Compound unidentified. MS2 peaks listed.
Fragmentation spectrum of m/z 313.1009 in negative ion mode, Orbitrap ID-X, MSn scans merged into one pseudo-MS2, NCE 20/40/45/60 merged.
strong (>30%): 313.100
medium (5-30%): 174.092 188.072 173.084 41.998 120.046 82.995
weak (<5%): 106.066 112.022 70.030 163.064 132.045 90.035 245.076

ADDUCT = [M-H]-
FORMULA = C17H18N2O2S
SMILES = O=C(Cc1ccc(NC(=O)C2CC2)cc1)NCc1cccs1
